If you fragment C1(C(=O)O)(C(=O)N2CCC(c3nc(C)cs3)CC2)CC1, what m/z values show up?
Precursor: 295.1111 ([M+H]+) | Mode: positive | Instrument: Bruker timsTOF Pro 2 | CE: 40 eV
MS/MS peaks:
82.066 71 <C5H8N+>; 95.013 209 <C5H3O2+>; 97.029 81 <C5H5O2+>; 100.022 84 <C4H6NS+>; 113.024 234 <C5H5O3+>; 126.038 71 <C6H8NS+>; 138.037 57 <C7H8NS+>; 140.054 74 <C7H10NS+>; 151.046 66 <C8H9NS+>; 152.052 44 <C8H10NS+>; 164.054 44 <C9H10NS+>; 166.069 794 <C9H12NS+>; 178.086 38 <C10H12NO2+>; 181.080 263 <C9H13N2S+>; 183.096 1000 <C9H15N2S+>; 209.075 355 <C10H13N2OS+>.
CCS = 160.0
